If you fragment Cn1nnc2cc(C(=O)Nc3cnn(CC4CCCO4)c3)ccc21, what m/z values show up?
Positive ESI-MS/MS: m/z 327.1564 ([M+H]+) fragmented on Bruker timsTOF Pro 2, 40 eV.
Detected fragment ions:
Product m/z: 67.055; 85.066; 104.050; 106.066; 132.045; 160.051; 199.075; 243.100
Relative intensity: 3.9; 8.1; 14.5; 16.4; 100.0; 38.1; 6.0; 25.3
